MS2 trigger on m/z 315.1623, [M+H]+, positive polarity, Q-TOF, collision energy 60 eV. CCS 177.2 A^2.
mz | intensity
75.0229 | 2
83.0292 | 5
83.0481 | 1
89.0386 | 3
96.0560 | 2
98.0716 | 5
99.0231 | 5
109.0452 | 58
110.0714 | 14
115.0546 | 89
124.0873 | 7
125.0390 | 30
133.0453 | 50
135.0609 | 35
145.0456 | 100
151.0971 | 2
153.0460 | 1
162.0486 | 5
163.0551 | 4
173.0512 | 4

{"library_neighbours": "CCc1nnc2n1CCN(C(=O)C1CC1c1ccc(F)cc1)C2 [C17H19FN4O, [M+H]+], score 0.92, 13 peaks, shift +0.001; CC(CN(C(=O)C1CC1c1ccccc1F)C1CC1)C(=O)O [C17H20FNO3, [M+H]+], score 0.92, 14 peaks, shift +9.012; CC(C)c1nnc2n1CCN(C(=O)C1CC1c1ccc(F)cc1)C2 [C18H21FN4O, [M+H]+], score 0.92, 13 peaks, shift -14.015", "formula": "C17H19FN4O", "smiles": "CCc1nnc2n1CCN(C(=O)C1CC1c1cccc(F)c1)C2", "name": "3-ethyl-7-[2-(3-fluorophenyl)cyclopropanecarbonyl]-5H,6H,7H,8H-[1,2,4]triazolo[4,3-a]pyrazine"}
